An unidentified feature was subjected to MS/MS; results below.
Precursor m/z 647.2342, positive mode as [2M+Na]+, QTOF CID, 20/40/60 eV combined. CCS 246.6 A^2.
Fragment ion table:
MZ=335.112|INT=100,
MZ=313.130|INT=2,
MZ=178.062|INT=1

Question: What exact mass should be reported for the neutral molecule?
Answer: 312.1222
Question: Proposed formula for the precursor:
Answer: C32H32N8NaO6+
Question: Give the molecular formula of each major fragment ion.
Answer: 335.112 C16H16N4NaO3+
Question: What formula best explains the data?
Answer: C16H16N4O3
Question: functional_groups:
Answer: amide; nitrile; benzene ring; pyrimidine
Question: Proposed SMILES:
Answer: CCn1cc(C#N)c(=O)n(CC(=O)N(C)c2ccccc2)c1=O
Question: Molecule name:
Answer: 2-(5-cyano-3-ethyl-2,6-dioxo-1,2,3,6-tetrahydropyrimidin-1-yl)-N-methyl-N-phenylacetamide
